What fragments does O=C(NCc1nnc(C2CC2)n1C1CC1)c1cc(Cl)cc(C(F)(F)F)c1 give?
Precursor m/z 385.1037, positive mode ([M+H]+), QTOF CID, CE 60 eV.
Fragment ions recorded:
+++ > 30 %:
178.988 [C7H3ClF3+]	206.984
++ 5–30 %:
93.045 [C5H5N2+]	122.072 [C6H8N3+]
+ ≤ 5 %:
68.050	77.040	94.066	119.061 [C7H7N2+]	121.064	134.072 [C7H8N3+]	144.019 [C7H2N3O+]	160.088	161.094	162.103 [C9H12N3+]
CCS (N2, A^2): 192.5
